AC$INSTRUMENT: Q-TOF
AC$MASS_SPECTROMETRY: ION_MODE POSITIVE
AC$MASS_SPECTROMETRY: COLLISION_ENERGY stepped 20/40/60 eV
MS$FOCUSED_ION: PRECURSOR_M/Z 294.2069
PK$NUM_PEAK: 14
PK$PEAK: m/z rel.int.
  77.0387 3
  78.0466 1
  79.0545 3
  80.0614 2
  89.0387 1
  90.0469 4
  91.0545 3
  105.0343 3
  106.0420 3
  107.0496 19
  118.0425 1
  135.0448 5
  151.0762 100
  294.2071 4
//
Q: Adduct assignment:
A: [M+H]+
Q: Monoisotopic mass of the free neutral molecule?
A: 293.1991
Q: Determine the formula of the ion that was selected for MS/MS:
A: C17H28NO3+
Q: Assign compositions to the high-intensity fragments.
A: 151.0762 C9H11O2+, 135.0448 C8H7O2+, 107.0496 C7H7O+, 106.0420 C7H6O+, 90.0469 C7H6+
Q: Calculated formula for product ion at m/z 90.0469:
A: C7H6+
Q: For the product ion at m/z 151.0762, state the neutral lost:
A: C8H17NO
Q: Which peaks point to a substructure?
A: 107.0496 = hydroxybenzyl; 91.0545 = benzyl/tropylium; 77.0387 = phenyl
Q: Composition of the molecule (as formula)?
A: C17H27NO3
Q: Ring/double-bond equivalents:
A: 5
Q: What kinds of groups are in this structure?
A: methoxy, secondary amine, benzene ring
Q: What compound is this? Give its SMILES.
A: C(NCC1CCOC1C(C)C)c1ccc(OC)c(OC)c1
